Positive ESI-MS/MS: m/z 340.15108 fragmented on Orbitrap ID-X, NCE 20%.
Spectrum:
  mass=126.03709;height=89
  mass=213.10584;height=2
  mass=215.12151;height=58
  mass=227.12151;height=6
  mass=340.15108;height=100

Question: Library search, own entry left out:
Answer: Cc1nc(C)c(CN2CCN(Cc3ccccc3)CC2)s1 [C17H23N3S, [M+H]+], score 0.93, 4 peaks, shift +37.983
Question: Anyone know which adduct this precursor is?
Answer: [M+H]+
Question: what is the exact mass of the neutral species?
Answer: 339.1439
Question: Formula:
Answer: C16H25N3OS2
Question: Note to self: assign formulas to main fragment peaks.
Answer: 227.12151 C11H19N2OS+, 215.12151 C10H19N2OS+, 126.03709 C6H8NS+
Question: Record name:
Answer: 4-{1-[(2,4-dimethyl-1,3-thiazol-5-yl)methyl]piperidine-3-carbonyl}thiomorpholine
Question: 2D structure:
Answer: Cc1nc(C)c(CN2CCCC(C(=O)N3CCSCC3)C2)s1
